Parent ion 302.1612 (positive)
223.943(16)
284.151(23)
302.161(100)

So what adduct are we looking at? [M+H]+
Top-ranked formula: C15H19N5O2
Annotate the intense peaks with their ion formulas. 284.151 C15H18N5O+
Can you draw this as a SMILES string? O=C(NCCNc1cc(-n2cccc2)ncn1)C1CCCO1
Instrument: Orbitrap ID-X
Energy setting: 15% (normalized)
